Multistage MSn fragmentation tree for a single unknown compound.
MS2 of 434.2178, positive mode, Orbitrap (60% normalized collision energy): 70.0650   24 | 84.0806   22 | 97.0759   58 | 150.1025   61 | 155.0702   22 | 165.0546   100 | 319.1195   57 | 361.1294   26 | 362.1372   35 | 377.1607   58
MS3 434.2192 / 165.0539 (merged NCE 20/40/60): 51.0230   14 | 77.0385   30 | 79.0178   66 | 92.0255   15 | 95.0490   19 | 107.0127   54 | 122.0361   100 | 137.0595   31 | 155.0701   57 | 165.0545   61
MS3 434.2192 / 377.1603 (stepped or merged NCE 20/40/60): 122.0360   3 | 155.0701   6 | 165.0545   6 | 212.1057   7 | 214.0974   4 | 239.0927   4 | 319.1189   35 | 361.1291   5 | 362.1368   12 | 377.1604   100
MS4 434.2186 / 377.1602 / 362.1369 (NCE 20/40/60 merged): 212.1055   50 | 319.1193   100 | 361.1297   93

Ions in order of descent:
C24H28N5O3+, minus C15H19N5 gives C9H9O3+
C24H28N5O3+, minus C3H7N gives C21H21N4O3+, minus CH3 gives C20H18N4O3+
Question: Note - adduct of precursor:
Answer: [M+H]+
Question: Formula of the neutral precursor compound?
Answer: C24H27N5O3
Question: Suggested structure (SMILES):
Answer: COc1cc(OC)cc(C(=O)Nc2ccc(-c3ccc(N4CCN(C)CC4)nn3)cc2)c1
